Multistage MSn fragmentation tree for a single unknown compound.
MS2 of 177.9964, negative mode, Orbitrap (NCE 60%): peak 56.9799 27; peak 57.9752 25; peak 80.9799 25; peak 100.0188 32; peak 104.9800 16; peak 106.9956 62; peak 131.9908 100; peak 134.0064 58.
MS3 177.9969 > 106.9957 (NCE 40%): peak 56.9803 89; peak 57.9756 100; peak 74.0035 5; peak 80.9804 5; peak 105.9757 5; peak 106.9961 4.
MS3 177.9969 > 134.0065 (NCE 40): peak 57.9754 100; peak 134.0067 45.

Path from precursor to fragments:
C8H4NO2S- -(CO2)-> C7H4NS-
{"adduct": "[M-H]-", "formula": "C8H5NO2S", "smiles": "C(=O)(O)c1ccc2cnsc2c1"}
